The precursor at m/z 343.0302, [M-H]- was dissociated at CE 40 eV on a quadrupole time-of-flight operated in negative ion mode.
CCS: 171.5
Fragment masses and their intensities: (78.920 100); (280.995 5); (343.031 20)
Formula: C13H17BrN2O4
Precursor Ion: C13H16BrN2O4-
Groups: amide, alcohol, pyridine, piperidine, aryl bromide
Smiles: O=C(c1c[nH]c(=O)c(Br)c1)N1CCCC(OCCO)C1
